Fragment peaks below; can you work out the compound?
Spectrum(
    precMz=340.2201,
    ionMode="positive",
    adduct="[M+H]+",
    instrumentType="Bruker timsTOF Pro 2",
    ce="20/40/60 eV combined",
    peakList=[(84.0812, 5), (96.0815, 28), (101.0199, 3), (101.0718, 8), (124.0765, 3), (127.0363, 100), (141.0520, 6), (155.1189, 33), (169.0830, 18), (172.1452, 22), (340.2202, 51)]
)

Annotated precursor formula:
C18H28F2N3O+
Are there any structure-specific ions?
84.0812 = tetrahydropyridinium (piperidine type)
Give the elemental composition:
C18H27F2N3O
RDBE:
6
Assigned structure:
C1CC(NC(c2ccc(F)c(F)c2)C(C)C)CCN1CC(=O)NC
Name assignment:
2-(4-{[1-(3,4-difluorophenyl)-2-methylpropyl]amino}piperidin-1-yl)-N-methylacetamide
